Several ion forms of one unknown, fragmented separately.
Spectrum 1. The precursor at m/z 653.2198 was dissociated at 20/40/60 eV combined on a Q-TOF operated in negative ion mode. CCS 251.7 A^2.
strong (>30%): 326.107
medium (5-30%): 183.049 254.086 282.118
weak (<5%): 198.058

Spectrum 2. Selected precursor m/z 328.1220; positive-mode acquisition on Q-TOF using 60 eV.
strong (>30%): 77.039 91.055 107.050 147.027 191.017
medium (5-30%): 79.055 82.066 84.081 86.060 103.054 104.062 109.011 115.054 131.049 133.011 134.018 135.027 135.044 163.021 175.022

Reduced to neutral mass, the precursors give 327.1135 from 653.2198 as [2M-H]-; 327.1147 from 328.1220 as [M+H]+.
FORMULA: C15H21NO5S
FRAGMENTS: from the [2M-H]- precursor, 326.107 C15H20NO5S-, 282.118 C14H20NO3S-, 254.086 C12H16NO3S-, 198.058 C9H12NO2S-, 183.049 C9H11O2S-
SMILES: CC(C)c1ccc(C(=O)O)cc1S(=O)(=O)N1CCC(O)C1C
